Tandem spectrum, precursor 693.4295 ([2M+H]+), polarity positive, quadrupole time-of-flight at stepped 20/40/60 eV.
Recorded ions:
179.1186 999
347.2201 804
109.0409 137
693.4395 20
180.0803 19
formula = C17H26N6O2
fragments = 347.2201 C17H27N6O2+; 179.1186 C10H15N2O+; 109.0409 C5H5N2O+
rdbe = 8
smiles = CCC(CC)n1ncc(C(=O)N2CCC(c3nc(=O)[nH][nH]3)CC2)c1C
